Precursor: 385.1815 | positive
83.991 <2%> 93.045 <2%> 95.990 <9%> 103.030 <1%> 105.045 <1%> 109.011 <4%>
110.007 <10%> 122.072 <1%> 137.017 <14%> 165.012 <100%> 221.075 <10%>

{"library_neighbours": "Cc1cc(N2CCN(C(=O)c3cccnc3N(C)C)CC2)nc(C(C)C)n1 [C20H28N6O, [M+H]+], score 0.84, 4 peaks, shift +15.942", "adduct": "[M+H]+", "formula": "C19H24N6OS", "smiles": "Cc1nn(CC(C)C)c2sc(C(=O)N3CCN(c4ncccn4)CC3)cc12", "instrument": "Bruker timsTOF Pro 2", "collision_energy": "60 eV", "ccs": "193.0"}
